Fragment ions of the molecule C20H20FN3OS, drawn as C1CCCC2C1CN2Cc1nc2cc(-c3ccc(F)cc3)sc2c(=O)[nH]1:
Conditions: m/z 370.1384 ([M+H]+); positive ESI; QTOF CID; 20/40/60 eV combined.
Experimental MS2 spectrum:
95.086:9[C7H11+] 124.113:6[C8H14N+] 133.046:2 158.041:6 204.029:7 220.024:4 229.024:23[C12H6FN2S+] 230.012:13 231.040:2[C12H8FN2S+] 232.024:34 247.035:14[C12H8FN2OS+] 259.035:34[C13H8FN2OS+] 276.061:11[C13H11FN3OS+] 288.061:42[C14H11FN3OS+] 370.140:100[C20H21FN3OS+]
Ion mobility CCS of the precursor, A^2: 191.9
